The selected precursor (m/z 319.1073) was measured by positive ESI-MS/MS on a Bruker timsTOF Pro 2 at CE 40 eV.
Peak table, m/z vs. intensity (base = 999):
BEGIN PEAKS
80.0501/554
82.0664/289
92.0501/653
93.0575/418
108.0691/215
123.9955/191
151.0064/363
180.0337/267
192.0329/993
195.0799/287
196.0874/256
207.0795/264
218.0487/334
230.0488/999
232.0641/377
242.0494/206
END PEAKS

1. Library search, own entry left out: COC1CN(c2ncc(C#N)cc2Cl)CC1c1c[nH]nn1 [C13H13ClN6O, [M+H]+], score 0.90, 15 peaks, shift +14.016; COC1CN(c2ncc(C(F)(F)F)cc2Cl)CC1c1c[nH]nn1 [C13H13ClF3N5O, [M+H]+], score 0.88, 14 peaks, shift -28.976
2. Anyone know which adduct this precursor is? [M+H]+
3. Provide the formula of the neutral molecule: C14H15ClN6O
4. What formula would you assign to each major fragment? 232.0641 C12H11ClN3+; 230.0488 C12H9ClN3+; 192.0329 C9H7ClN3+; 92.0501 C6H6N+; 80.0501 C5H6N+
5. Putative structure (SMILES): COC1CN(c2ncc(Cl)c(C)c2C#N)CC1c1c[nH]nn1
